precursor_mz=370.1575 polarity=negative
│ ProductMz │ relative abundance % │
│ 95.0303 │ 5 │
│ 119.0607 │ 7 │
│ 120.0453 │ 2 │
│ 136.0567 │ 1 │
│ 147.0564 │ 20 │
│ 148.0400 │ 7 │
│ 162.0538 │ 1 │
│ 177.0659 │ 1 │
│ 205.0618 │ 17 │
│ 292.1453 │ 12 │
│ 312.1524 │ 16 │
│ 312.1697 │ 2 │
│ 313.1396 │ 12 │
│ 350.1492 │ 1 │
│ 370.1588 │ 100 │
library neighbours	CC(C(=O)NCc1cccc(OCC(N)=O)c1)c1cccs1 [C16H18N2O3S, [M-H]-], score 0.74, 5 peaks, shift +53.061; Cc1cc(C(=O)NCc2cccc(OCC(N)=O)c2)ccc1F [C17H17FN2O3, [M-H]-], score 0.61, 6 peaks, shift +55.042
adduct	[M-H]-
neutral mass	371.1645
formula	C20H22FN3O3
groups	amide, urea, benzene ring, pyrrolidine, aryl fluoride
smiles	NC(=O)COc1cccc(CNC(=O)N2CCCC2c2cccc(F)c2)c1
name	N-{[3-(carbamoylmethoxy)phenyl]methyl}-2-(3-fluorophenyl)pyrrolidine-1-carboxamide
instrument	Bruker timsTOF Pro 2
collision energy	20/40/60 eV combined
ccs	186.0
